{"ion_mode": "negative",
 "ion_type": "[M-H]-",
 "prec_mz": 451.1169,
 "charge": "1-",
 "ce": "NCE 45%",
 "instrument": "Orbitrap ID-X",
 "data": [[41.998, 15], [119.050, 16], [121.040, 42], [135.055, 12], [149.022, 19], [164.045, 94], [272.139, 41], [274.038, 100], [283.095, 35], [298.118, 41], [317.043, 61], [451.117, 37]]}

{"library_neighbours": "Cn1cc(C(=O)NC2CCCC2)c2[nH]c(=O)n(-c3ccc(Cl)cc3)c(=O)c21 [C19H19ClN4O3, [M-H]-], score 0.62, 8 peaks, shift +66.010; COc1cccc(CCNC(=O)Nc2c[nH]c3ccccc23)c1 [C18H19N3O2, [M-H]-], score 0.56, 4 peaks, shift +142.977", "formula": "C23H21ClN4O4", "fragments": "317.043 C14H10ClN4O3-, 274.038 C13H9ClN3O2-, 119.050 C8H7O-, 41.998 CNO-", "diagnostic_ions": "41.998 = cyanate", "smiles": "c1cc(Cl)ccc1-n1c(=O)[nH]c2c(C(=O)NCCc3ccccc3OC)cn(C)c2c1=O"}
